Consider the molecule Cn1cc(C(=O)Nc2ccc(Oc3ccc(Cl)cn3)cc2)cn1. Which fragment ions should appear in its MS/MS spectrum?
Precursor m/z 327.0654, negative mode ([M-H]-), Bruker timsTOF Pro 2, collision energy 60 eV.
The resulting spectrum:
107.0383:999 81.0457:409[C4H5N2-] 127.9910:380[C5H3ClNO-] 134.0251:276[C7H4NO2-] 65.0148:238[C3HN2-] 171.0565:146[C10H7N2O-] 172.0510:107[C9H6N3O-] 214.0630:102[C11H8N3O2-]
